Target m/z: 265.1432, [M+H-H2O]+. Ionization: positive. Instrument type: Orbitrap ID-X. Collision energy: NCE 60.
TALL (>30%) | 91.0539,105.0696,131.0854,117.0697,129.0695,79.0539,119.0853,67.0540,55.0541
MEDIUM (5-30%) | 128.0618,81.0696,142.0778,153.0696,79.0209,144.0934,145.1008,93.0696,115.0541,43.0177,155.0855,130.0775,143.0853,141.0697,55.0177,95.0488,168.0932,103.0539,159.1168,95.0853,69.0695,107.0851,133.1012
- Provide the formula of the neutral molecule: C15H22O5
- Class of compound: Terpene lactones
- Output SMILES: C=C1C(=O)OC2C1CCC(C)C(CCC(=O)O)C2(C)O
